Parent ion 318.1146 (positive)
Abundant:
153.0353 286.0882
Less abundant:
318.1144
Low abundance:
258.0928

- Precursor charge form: [M+H]+
- Chemical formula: C17H16FNO4
- Major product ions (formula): 286.0882 C16H13FNO3+, 153.0353 C8H6FO2+
- In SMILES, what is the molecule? COC(=O)c1cc(C)cc(NC(=O)c2cc(F)ccc2OC)c1
- Instrument: Bruker timsTOF Pro 2
- Collision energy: 20 eV
- Collision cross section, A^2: 177.6
